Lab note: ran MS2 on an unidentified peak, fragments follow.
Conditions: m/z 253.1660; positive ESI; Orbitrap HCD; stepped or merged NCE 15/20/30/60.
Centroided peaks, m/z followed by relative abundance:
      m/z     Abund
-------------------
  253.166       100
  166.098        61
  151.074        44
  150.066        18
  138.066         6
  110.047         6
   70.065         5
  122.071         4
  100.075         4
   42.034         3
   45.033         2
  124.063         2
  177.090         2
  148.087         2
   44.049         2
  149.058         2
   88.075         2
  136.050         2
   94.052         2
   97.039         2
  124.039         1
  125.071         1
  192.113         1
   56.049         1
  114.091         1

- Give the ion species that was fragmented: [M+H]+
- Which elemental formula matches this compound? C12H20N4O2
- Proposed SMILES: COc1c(C)ncnc1N1CCN(CCO)CC1
